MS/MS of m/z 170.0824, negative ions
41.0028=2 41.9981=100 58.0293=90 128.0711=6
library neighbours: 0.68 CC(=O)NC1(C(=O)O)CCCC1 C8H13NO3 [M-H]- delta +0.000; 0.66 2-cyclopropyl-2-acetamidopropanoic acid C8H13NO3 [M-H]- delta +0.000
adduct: [M-H]-
formula: C8H13NO3
fragments: 128.0711 C6H10NO2-; 58.0293 C2H4NO-; 41.9981 CNO-
neutral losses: C2H2O (ketene) to 128.0711
diagnostic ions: 41.9981 = cyanate
groups: carboxylic acid; amide; pyrrolidine
smiles: CC(=O)N1CCC(C)(C(=O)O)C1
instrument: Orbitrap ID-X
collision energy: NCE 60
